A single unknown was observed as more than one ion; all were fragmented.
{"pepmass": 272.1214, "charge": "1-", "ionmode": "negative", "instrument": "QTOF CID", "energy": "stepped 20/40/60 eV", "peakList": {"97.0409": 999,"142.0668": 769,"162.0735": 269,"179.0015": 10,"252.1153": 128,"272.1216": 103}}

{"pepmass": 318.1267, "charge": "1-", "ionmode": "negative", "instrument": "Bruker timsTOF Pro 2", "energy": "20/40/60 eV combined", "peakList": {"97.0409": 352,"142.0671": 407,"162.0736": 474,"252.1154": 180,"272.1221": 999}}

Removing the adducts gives 273.1287 from 272.1214 as [M-H]-; 273.1285 from 318.1267 as [M+HCOO]-.
Molecular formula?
C12H17F2N3O2
What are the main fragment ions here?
from the [M-H]- precursor, 252.1153 C12H15FN3O2-; 162.0735 C7H10F2NO-; 97.0409 C4H5N2O-
Enter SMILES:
Cc1noc(CCNC(=O)C2CCC(F)(F)CC2)n1
